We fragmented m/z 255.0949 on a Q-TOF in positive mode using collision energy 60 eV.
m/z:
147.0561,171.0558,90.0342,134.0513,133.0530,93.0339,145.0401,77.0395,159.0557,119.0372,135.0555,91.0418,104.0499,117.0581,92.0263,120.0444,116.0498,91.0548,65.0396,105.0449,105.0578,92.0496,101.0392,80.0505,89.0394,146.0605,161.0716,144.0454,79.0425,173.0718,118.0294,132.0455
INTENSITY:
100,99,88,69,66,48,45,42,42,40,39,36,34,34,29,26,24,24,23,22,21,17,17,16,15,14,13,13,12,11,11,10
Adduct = [M+H]+
Formula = C12H12F2N2O2
Smiles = FC(F)C1CN(c2nc3ccccc3o2)CCO1
